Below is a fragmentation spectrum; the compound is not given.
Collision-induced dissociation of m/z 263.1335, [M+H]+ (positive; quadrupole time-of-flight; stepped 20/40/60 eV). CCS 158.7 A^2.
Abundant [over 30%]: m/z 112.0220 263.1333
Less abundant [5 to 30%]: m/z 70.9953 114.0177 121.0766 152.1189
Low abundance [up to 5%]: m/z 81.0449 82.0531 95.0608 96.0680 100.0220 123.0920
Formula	C13H18N4S
Smiles	C1Cc2nccn2CC1CNCc1cnc(C)s1
